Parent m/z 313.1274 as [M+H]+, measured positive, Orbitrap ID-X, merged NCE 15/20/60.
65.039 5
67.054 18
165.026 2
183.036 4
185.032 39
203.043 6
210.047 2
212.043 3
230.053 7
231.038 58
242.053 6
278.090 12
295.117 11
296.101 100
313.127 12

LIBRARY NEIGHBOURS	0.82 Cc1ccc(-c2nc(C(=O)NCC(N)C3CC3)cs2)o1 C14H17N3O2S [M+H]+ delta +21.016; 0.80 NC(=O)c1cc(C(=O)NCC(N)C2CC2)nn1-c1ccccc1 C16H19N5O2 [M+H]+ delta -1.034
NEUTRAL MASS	312.1198
FORMULA	C14H15F3N4O
FRAGMENTS	296.101 C14H13F3N3O+, 295.117 C14H14F3N4+, 278.090 C14H11F3N3+, 185.032 C8H4F3N2+, 67.054 C5H7+
GROUPS	amide; primary amine; pyridine; imidazole; trifluoromethyl
SMILES	NC(CNC(=O)c1cccn2cc(C(F)(F)F)nc12)C1CC1
